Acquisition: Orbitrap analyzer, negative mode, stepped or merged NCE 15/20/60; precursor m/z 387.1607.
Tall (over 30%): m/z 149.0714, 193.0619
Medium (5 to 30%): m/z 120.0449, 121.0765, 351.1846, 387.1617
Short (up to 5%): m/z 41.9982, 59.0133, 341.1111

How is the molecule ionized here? [M+Cl]-
Theoretical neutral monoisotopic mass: 352.1899
Neutral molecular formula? C20H24N4O2
Which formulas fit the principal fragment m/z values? 351.1846 C20H23N4O2-
Anything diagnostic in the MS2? 41.9982 = cyanate
Degree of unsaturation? 11
Structure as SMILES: O=C(NC1CCCN(C(=O)c2ccccc2)C1)c1n[nH]c2c1CCCC2
